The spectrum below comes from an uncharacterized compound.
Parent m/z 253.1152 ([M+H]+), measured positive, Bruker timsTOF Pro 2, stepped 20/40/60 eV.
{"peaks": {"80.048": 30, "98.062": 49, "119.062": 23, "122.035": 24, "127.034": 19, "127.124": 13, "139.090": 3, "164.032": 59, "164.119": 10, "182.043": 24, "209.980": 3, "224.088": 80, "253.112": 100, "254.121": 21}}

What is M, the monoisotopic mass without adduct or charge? 252.1074. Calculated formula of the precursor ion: C13H15F2N2O+. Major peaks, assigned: 224.088 C12H12F2NO+, 182.043 C9H6F2NO+, 164.032 C9H4F2N+, 127.034 C7H5F2+, 98.062 C5H8NO+, 80.048 C5H6N+. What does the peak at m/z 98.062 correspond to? C5H8NO+. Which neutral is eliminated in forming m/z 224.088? CH3N. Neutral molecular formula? C13H14F2N2O. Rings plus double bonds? 7. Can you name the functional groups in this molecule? amide, secondary amine, benzene ring, pyrrolidine, aryl fluoride. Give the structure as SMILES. N1CCC(C(=O)N2CCc3c(F)cc(F)cc32)C1.
